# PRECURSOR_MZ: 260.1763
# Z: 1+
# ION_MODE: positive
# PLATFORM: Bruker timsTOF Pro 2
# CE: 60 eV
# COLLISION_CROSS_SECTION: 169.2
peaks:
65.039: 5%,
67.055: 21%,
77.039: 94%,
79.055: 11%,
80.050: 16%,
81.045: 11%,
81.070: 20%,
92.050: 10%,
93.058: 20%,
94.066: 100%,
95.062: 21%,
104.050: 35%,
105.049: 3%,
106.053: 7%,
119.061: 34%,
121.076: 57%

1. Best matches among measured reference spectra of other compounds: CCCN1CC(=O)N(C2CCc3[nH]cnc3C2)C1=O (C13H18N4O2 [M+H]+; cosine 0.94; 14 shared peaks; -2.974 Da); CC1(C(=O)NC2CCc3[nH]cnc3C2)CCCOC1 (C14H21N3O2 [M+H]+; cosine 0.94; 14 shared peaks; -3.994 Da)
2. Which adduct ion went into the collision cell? [M+H]+
3. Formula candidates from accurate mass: C15H21N3O (+2.2 ppm), C12H22FN3O2 (-2.2 ppm), C13H26NO2P (-4.2 ppm), C14H26ClNO (-4.9 ppm), C10H21F4N3 (+7.2 ppm); 6 CHNOPSFCl formulas within 10 ppm
4. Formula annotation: C15H21N3O
5. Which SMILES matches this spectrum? [nH]1cnc2c1CCC(NC(=O)CC1CCC3CC13)C2
